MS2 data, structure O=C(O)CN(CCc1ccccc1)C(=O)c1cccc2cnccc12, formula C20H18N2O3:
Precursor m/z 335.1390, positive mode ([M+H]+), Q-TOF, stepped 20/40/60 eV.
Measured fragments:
+++ (>30%):
129.0582 [C9H7N+], 335.1397 [C20H19N2O3+]
++ (5-30%):
158.0608 [C10H8NO+], 174.0557, 185.0718 [C11H9N2O+], 291.1496 [C19H19N2O+]
+ (<5%):
102.0473 [C8H6+], 103.0548 [C8H7+], 105.0703 [C8H9+], 128.0503 [C9H6N+], 143.0738 [C10H9N+], 156.0453 [C10H6NO+], 187.0866 [C11H11N2O+], 199.0863 [C12H11N2O+]
